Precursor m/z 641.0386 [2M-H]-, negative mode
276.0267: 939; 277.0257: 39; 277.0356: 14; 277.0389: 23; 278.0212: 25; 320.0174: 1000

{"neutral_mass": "321.0238", "formula": "C12H13ClFNO4S", "groups": "carboxylic acid, sulfonamide, benzene ring, aryl fluoride, aryl chloride", "smiles": "CCN(C1CC1)S(=O)(=O)c1cc(F)c(Cl)c(C(=O)O)c1", "instrument": "Bruker timsTOF Pro 2", "collision_energy": "20 eV", "ccs": "220.2"}
